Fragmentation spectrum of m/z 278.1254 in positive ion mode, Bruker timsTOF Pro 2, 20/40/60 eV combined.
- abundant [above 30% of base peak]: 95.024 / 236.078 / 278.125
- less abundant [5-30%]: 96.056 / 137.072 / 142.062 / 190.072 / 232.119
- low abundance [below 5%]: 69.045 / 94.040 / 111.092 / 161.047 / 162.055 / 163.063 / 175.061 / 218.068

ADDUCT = [M+H]+
NEUTRAL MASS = 277.1175
CANDIDATE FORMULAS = C12H15N5O3 (+2.3 ppm), C10H12FN9 (-6.7 ppm), C9H19N5O3S (-9.9 ppm); 16 CHNOPSFCl formulas within 10 ppm
FORMULA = C12H15N5O3
FRAGMENTS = 236.078 C9H10N5O3+, 232.119 C11H14N5O+, 218.068 C9H8N5O2+, 190.072 C8H8N5O+, 142.062 C5H8N3O2+, 137.072 C7H9N2O+, 96.056 C4H6N3+, 95.024 C4H3N2O+
SMILES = CCCn1nccc1C(=O)Nc1cnn(CC(=O)O)c1
